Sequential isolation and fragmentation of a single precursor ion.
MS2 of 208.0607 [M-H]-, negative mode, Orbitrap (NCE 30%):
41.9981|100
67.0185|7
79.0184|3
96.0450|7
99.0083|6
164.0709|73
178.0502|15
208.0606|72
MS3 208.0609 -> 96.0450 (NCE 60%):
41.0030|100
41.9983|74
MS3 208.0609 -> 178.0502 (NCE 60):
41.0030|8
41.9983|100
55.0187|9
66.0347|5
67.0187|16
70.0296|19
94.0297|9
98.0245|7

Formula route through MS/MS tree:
C10H10NO4- -(C5H4O3)-> C5H6NO-
C10H10NO4- -(CH2O)-> C9H8NO3-
1. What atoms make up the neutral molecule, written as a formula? C10H11NO4
2. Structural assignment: O=C(O)C1CC(=O)N(Cc2ccco2)C1
